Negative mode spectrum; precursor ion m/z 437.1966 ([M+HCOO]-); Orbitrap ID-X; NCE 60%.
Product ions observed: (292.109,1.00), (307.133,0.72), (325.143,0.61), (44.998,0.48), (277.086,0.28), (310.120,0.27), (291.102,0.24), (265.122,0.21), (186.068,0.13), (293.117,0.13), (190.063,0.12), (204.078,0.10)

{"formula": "C22H29FO5", "fragments": "325.143 C20H21O4-, 307.133 C20H19O3-, 292.109 C19H16O3-", "class": "Hydroxysteroids", "smiles": "CC1CC2C3CCC4=CC(=O)C=CC4(C)C3(F)C(O)CC2(C)C1(O)C(=O)CO"}
